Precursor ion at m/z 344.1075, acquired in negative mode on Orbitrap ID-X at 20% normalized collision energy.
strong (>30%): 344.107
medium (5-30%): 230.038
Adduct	[M-H]-
Formula	C17H19N3O3S
Rdbe	10
Smiles	c1cc(SCCCC(=O)OCC)nnc1NC(=O)c1ccccc1
